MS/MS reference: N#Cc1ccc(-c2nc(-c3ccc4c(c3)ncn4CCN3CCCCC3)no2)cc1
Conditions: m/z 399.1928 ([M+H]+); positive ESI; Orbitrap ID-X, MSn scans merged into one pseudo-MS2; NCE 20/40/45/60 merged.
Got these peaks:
41.0386 (10)[C3H5+] 51.0229 (3)[C4H3+] 55.0541 (5)[C4H7+] 56.0494 (15)[C3H6N+] 69.0697 (9)[C5H9+] 75.0228 (5)[C6H3+] 84.0806 (5)[C5H10N+] 98.0962 (9)[C6H12N+] 102.0338 (4)[C7H4N+] 110.0963 (14)[C7H12N+] 112.1119 (100)[C7H14N+] 120.0443 (3) 130.0286 (10)[C8H4NO+] 130.0398 (8) 186.0662 (10) 399.1930 (28)[C23H23N6O+]
